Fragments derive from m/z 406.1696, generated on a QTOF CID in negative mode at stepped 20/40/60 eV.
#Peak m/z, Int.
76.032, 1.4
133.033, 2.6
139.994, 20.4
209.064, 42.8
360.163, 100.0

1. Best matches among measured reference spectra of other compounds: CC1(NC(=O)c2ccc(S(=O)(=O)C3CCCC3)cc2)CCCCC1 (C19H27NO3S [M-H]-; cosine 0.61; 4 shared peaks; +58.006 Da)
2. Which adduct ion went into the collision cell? [M+HCOO]-
3. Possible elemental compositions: C20H27NO3S (+0.6 ppm), C20H25ClFN3 (-2.0 ppm), C10H22F3N7O4 (+7.9 ppm), C13H28FNO9 (-9.4 ppm); 55 CHNOPSFCl formulas within 10 ppm
4. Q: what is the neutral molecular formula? C20H27NO3S
5. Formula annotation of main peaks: 360.163 C20H26NO3S-, 209.064 C11H13O2S-, 139.994 C6H4O2S-
6. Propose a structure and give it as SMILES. C(=O)(NCC1(C2CC2)CCC1)c1ccc(S(=O)(=O)C2CCCC2)cc1
